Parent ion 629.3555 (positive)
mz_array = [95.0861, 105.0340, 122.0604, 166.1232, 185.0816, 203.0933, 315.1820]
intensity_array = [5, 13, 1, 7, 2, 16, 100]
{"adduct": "[2M+H]+", "formula": "C17H22N4O2", "fragments": "315.1820 C17H23N4O2+; 203.0933 C10H11N4O+; 105.0340 C7H5O+; 95.0861 C7H11+", "smiles": "N(Cc1cn(C2CCCCCC2O)nn1)C(=O)c1ccccc1", "instrument": "Bruker timsTOF Pro 2", "collision_energy": "20/40/60 eV combined", "ccs": "238.8"}
